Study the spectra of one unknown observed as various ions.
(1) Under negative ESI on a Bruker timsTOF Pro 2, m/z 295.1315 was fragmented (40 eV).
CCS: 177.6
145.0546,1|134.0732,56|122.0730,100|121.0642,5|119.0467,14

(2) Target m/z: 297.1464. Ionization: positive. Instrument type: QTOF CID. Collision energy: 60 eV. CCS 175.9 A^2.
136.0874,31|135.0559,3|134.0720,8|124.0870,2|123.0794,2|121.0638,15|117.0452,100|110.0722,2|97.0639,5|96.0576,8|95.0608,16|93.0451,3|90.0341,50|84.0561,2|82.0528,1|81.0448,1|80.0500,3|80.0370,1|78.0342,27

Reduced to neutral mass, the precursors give 296.1388 from 295.1315 as [M-H]-, 296.1391 from 297.1464 as [M+H]+.
Question: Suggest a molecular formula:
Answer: C15H16N6O
Question: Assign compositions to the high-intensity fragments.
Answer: from the [M-H]- precursor, 134.0732 C7H8N3-, 122.0730 C6H8N3-
Question: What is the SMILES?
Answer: Cc1nc(C2CCCN2C(=O)c2ccc(C#N)c(C)n2)n[nH]1
